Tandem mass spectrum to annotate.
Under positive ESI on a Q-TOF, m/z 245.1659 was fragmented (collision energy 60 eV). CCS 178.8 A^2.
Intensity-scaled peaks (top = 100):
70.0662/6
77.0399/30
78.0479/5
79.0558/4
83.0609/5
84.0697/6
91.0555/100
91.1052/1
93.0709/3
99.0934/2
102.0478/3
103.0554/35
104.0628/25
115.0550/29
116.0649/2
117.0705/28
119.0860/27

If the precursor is [M+H-H2O]+, then M = 245.1659 + 17.0033 = 262.1692 Da.
There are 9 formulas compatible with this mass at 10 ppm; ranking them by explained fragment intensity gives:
C15H22N2O2 +4.0 ppm, 99%
C8H19FN8O +9.9 ppm, 88%
C12H23FN2O3 -0.3 ppm, 53%
C12H26N2O2S -8.8 ppm, 11%
Most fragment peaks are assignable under C15H22N2O2, so it is kept (+4.0 ppm, RDBE 6).
Observed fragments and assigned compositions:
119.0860 C9H11+, loss of C6H10N2O
117.0705 C9H9+, loss of C6H12N2O
115.0550 C9H7+, loss of C6H14N2O
104.0628 C8H8+, loss of C7H13N2O
103.0554 C8H7+, loss of C7H14N2O
91.0555 C7H7+, loss of C8H14N2O
84.0697 C4H8N2+, loss of C11H13O
77.0399 C6H5+, loss of C9H16N2O; phenyl
70.0662 C4H8N+, loss of C11H13NO; pyrrolinium (proline/pyrrolidine immonium)
Structural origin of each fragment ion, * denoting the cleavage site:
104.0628 *c1cccc(C)c1C
103.0554 *c1cccc(C)c1C
84.0697 *N1CCC(N)C1
Structure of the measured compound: 1-(3-aminopyrrolidin-1-yl)-3-(2,3-dimethylphenoxy)propan-1-one, C15H22N2O2, Cc1cccc(OCCC(=O)N2CCC(N)C2)c1C.
